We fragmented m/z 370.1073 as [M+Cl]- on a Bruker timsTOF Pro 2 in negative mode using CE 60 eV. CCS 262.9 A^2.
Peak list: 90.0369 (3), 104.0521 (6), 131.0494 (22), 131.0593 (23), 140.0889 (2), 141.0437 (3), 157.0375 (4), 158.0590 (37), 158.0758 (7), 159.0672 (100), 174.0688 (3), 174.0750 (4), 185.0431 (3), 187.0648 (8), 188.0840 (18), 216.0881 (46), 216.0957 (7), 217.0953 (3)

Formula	C18H17N5O2
Smiles	O=C(Cc1ccccc1)NCC(=O)Nc1ccc(-c2nnc[nH]2)cc1
Name	2-phenyl-N-({[4-(4H-1,2,4-triazol-3-yl)phenyl]carbamoyl}methyl)acetamide
